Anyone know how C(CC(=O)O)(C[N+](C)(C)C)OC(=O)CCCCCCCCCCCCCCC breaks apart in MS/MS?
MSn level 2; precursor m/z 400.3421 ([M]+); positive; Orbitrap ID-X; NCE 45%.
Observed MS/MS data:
strong (>30%): 85.028 [C4H5O2+]
medium (5-30%): 60.081 [C3H10N+]
weak (<5%): 144.102 [C7H14NO2+] 57.070 [C4H9+]
